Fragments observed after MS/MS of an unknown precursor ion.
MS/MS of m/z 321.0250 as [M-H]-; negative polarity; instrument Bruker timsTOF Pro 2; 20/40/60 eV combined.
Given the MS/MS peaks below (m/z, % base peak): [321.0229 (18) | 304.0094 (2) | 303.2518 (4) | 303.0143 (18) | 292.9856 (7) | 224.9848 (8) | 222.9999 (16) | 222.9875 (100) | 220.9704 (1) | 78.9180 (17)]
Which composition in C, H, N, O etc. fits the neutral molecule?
C14H15BrN2O2
Annotated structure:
C(=O)(NCc1cc2cc(Br)ccc2[nH]1)C1(O)CCC1
